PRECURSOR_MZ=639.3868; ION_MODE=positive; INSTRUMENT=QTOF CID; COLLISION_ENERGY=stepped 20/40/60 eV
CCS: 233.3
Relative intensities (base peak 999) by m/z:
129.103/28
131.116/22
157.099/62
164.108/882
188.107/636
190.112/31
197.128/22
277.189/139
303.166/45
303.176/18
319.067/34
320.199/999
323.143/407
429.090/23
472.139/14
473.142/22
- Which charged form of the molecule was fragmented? [2M+H]+
- What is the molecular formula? C17H25N3O3
- What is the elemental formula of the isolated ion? C34H51N6O6+
- Structure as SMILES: CCC(C)C(NC(N)=O)C(=O)N1Cc2ccccc2OCC1C
